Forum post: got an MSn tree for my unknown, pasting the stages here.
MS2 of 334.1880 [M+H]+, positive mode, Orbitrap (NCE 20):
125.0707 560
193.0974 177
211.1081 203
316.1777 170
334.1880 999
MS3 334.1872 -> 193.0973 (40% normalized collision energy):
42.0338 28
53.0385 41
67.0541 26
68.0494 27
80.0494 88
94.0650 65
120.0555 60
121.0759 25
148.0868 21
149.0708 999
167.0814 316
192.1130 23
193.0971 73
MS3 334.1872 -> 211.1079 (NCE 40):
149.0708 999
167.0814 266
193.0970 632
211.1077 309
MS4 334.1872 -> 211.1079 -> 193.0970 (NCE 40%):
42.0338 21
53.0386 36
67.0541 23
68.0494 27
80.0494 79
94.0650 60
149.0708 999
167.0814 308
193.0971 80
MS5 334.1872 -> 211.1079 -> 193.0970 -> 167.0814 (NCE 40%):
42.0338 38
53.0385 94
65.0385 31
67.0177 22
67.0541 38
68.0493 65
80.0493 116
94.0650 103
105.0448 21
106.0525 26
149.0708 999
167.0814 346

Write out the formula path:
C16H24N5O3+ -(C6H11N3O)-> C10H13N2O2+
Question: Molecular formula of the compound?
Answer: C16H23N5O3
Question: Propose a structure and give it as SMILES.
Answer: CC1=NNC(=O)C1CCNC(=O)c1nn(C)c2c1CC(C)OC2C
